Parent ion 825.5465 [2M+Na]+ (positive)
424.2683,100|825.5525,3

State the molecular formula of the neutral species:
C22H35N5O2
Q: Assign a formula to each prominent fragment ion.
424.2683 C22H35N5NaO2+
Instrument:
Bruker timsTOF Pro 2
Energy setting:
stepped 20/40/60 eV
CCS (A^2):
288.8
